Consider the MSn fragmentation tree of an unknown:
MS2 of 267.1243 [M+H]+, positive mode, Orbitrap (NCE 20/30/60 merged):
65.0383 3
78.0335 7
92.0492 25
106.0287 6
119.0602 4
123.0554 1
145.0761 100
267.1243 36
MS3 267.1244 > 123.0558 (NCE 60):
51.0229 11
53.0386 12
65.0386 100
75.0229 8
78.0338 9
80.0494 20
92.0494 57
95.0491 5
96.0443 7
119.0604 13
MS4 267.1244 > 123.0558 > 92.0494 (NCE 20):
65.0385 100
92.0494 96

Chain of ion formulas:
C15H15N4O+ -(C9H8N2)-> C6H7N2O+ -(HNO)-> C6H6N+
State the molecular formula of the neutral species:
C15H14N4O
Structure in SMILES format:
CC(NC(=O)c1cccnc1)c1nc2ccccc2[nH]1
